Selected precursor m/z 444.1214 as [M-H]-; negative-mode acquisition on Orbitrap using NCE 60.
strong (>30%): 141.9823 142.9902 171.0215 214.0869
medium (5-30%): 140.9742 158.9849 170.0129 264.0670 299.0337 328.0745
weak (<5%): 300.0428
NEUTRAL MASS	445.1292
PRECURSOR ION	C23H23ClNO6-
FRAGMENTS	328.0745 C18H15ClNO3-; 214.0869 C13H12NO2-; 171.0215 C8H8ClO2-
FORMULA	C23H24ClNO6
RDBE	12
GROUPS	carboxylic acid; ketone; benzene ring; aryl chloride
SMILES	O(CC)c1cc(C2C3=C(CCCC3=O)NC3=C2C(=O)CCC3)cc(Cl)c1OCC(=O)O
